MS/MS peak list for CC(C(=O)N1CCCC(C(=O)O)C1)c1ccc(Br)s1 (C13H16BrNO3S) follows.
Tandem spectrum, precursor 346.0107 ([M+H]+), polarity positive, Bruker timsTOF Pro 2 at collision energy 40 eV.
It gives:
Major (over 30%): 188.937 [C6H6BrS+]
Moderate (5 to 30%): 84.081 [C5H10N+] 110.019 [C6H6S+] 112.076 [C6H10NO+] 130.087 [C6H12NO2+]
